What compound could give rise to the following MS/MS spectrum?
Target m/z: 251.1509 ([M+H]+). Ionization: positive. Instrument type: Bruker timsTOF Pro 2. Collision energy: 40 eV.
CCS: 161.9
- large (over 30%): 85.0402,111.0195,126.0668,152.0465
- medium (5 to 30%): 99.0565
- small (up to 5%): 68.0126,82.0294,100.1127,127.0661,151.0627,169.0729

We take [M+H]+, so the intact neutral weighs 251.1509 - 1.0073 = 250.1436 Da.
Filtering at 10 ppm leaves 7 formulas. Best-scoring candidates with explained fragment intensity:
C9H19FN4O3 -2.0 ppm, 98%
C12H18N4O2 +2.6 ppm, 100%
C10H23N2O3P -4.0 ppm, 80%
Parsimony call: C12H18N4O2 (+2.6 ppm, RDBE 6) beats C9H19FN4O3, which covers the fragments equally but needs more heteroatom kinds.
Explained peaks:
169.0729 C6H9N4O2+, loss of C6H10
152.0465 C6H6N3O2+, loss of C6H13N
126.0668 C5H8N3O+, loss of C7H11NO
The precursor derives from 3-[(1-ethylcyclopropyl)methyl]-1-(6-methoxypyrimidin-4-yl)urea (C12H18N4O2), SMILES N(CC1(CC)CC1)C(=O)Nc1cc(OC)ncn1.
